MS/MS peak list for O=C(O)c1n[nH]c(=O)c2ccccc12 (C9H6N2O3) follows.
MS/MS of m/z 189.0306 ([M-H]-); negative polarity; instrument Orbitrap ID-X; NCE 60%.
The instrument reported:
strong (>30%): 41.998 [CNO-]
medium (5-30%): 102.034 117.045 [C7H5N2-] 145.040 [C8H5N2O-]
weak (<5%): 41.003
